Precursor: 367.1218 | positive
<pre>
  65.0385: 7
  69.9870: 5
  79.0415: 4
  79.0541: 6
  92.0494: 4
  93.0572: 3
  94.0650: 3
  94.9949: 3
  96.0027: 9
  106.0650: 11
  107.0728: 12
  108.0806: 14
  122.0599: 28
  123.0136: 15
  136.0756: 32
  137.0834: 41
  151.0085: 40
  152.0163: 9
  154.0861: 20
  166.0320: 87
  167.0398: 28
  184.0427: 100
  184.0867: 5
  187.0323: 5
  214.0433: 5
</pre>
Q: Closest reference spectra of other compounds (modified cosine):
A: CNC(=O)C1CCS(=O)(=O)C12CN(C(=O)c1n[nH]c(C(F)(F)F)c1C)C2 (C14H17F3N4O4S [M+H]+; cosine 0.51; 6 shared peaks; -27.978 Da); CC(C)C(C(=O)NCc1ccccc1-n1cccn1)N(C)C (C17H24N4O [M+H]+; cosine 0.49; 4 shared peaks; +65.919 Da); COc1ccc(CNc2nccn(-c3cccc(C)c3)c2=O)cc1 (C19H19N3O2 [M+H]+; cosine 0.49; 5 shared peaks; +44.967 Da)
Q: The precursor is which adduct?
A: [M+H]+
Q: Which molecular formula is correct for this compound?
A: C19H18N4O2S
Q: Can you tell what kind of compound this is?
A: Benzimidazoles / Sulfinylbenzimidazoles
Q: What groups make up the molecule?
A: methoxy, benzene ring, pyridine, imidazole
Q: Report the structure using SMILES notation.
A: COc1ccnc(C[S+]([O-])c2nc3ccc(-n4cccc4)cc3[nH]2)c1C
Q: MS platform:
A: Orbitrap ID-X, MSn scans merged into one pseudo-MS2
Q: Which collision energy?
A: NCE 15/20/40/60 merged
